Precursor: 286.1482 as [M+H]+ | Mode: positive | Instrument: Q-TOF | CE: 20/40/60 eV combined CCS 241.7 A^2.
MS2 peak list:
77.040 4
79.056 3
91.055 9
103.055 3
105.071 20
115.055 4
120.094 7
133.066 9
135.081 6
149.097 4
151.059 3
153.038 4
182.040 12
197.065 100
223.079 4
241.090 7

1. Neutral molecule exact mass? 285.1399
2. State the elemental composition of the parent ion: C14H24NO3S+
3. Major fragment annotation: 197.065 C10H13O2S+, 182.040 C9H10O2S+, 105.071 C8H9+
4. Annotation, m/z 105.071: C8H9+
5. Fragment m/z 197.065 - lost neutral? C4H11NO
6. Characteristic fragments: 91.055 = benzyl/tropylium
7. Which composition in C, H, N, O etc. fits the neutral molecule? C14H23NO3S
8. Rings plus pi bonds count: 4
9. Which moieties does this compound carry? sulfonamide; benzene ring
10. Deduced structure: CCNS(=O)(=O)c1cc(C(C)C)c(C)cc1OCC
11. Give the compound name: 2-ethoxy-N-ethyl-4-methyl-5-(propan-2-yl)benzene-1-sulfonamide
